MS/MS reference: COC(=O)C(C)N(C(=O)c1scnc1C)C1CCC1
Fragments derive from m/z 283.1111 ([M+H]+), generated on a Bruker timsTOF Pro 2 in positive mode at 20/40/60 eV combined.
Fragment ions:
# High (> 30 %)
283.1117 [C13H19N2O3S+]; 126.0013 [C5H4NOS+]
# Mid (5–30 %)
100.0219 [C4H6NS+]; 169.0434 [C7H9N2OS+]; 98.0063 [C4H4NS+]; 255.0798 [C11H15N2O3S+]; 70.9951
# Low (≤ 5 %)
229.0642 [C9H13N2O3S+]; 113.0296; 156.1021 [C8H14NO2+]; 112.0220; 158.1181 [C8H16NO2+]
CCS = 165.6
